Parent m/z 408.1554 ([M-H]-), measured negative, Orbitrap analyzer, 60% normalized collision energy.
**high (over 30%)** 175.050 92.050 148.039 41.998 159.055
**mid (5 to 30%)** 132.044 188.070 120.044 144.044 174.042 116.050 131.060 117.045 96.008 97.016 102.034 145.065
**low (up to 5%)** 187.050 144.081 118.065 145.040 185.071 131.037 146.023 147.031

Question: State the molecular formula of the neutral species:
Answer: C22H23N3O5
Question: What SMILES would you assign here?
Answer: COC(=O)C(Cc1ccccc1)NC(=O)CCC1NC(=O)c2ccccc2NC1=O
